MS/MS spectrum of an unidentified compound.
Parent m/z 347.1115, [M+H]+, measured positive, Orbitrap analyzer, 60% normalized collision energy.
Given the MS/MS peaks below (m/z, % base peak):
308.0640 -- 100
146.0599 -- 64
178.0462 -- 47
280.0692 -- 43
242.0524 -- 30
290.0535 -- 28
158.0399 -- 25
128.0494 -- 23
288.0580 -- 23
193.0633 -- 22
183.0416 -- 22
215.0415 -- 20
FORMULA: C17H13F3N4O
SMILES: C=CCNC(=O)c1cnn2c(C(F)(F)F)cc(-c3ccccc3)nc12
